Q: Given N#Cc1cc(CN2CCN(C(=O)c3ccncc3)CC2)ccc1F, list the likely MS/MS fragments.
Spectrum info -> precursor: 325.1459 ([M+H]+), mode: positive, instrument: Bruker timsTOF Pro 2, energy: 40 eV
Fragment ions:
[78.034 (104)(C5H4N+) 79.042 (167) 80.050 (467)(C5H6N+) 106.029 (199)(C6H4NO+) 107.034 (117) 121.077 (192) 134.041 (999)(C8H5FN+) 149.072 (157)(C8H9N2O+)]
